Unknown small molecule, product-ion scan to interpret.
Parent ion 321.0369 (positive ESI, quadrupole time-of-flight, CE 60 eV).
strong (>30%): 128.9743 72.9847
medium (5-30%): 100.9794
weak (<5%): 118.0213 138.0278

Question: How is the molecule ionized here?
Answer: [M+H]+
Question: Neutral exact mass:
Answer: 320.0288
Question: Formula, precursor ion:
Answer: C11H9ClF3N4O2+
Question: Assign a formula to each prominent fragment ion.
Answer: 128.9743 C5H2ClO2+; 118.0213 C3H2F2N3+; 100.9794 C4H2ClO+; 72.9847 C3H2Cl+
Question: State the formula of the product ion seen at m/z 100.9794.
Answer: C4H2ClO+
Question: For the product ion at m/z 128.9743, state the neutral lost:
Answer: C6H7F3N4
Question: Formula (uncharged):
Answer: C11H8ClF3N4O2
Question: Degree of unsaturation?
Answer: 8
Question: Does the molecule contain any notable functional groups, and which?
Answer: amide; furan; trifluoromethyl; aryl chloride
Question: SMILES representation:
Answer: O=C(c1ccc(Cl)o1)N1CCn2c(nnc2C(F)(F)F)C1
Question: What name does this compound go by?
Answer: 7-(5-chlorofuran-2-carbonyl)-3-(trifluoromethyl)-5H,6H,7H,8H-[1,2,4]triazolo[4,3-a]pyrazine
